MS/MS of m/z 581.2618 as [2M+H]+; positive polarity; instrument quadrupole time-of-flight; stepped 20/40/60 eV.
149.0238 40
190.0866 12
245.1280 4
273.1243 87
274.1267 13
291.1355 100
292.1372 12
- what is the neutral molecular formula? C15H18N2O4
- Groups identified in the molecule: carboxylic acid, amide, lactam, benzene ring
- Putative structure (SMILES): CCN1CCCN(C(=O)c2cccc(C(=O)O)c2)CC1=O
